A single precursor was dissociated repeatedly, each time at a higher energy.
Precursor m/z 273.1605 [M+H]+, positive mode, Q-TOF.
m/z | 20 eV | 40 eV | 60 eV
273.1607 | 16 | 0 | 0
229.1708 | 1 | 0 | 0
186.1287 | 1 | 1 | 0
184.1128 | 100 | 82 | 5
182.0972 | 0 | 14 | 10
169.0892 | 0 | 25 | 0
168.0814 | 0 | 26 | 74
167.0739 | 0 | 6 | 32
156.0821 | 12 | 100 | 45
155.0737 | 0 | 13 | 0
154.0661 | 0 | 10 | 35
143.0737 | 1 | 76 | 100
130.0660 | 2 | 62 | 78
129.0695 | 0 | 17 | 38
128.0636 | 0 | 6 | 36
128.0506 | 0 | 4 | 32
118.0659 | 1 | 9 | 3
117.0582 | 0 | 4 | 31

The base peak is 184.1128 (C13H14N+) when the collision energy is low and 143.0737 (C10H9N+) when it is high.
formula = C16H20N2O2
smiles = O=C(O)CCN1CCCCC1c1cc2ccccc2[nH]1
